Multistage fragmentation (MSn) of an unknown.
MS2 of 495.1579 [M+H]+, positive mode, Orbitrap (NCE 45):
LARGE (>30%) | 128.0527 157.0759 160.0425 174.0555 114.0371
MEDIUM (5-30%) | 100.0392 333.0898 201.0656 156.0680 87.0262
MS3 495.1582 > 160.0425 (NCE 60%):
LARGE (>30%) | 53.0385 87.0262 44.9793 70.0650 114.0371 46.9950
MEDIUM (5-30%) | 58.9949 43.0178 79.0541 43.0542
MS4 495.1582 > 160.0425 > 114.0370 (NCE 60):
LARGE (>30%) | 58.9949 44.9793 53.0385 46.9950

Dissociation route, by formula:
C26H27N2O6S+ -(C20H17NO4)-> C6H10NO2S+ -(CH2O2)-> C5H8NS+
Neutral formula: C26H26N2O6S
Which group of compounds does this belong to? Amino acids, peptides, and analogues
Name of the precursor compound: Carindacillin
Predicted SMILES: CC1(C)SC2C(NC(=O)C(C(=O)Oc3ccc4c(c3)CCC4)c3ccccc3)C(=O)N2C1C(=O)O
